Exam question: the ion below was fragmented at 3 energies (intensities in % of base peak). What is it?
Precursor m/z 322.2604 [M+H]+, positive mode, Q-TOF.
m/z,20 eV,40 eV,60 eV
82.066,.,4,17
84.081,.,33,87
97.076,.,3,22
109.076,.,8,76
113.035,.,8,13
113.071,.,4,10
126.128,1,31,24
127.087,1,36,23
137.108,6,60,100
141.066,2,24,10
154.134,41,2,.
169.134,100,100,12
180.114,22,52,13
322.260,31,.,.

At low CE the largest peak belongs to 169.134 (C9H17N2O+); by high CE, 137.108 (C8H13N2+) is largest.
Can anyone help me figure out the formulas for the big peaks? 180.114 C9H14N3O+; 169.134 C9H17N2O+; 154.134 C8H16N3+; 137.108 C8H13N2+; 127.087 C6H11N2O+; 126.128 C8H16N+; 109.076 C6H9N2+; 97.076 C5H9N2+. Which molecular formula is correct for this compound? C17H31N5O. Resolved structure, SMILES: Cc1cc(C)n(CCCNC(=O)NC2CCN(C(C)C)CC2)n1.
